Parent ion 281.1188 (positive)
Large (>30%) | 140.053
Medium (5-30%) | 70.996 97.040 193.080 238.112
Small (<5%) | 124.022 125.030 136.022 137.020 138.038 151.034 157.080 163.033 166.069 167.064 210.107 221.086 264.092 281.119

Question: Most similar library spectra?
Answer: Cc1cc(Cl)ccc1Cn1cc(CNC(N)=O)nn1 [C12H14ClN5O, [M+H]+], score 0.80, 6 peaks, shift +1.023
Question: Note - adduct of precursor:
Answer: [M+H]+
Question: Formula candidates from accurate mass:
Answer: C12H22Cl2N2O (+2.2 ppm), C11H16N6OS (+3.2 ppm), C10H21ClN4OS (-3.3 ppm), C10H20N2O5S (+8.0 ppm), C13H17ClN4O (+8.7 ppm); 26 CHNOPSFCl formulas within 10 ppm
Question: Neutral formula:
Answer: C11H16N6OS
Question: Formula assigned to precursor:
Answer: C11H17N6OS+
Question: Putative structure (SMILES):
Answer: CCCc1nc(Cn2cc(CNC(N)=O)nn2)cs1
Question: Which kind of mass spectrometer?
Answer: Bruker timsTOF Pro 2
Question: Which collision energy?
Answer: stepped 20/40/60 eV
Question: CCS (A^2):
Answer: 167.3
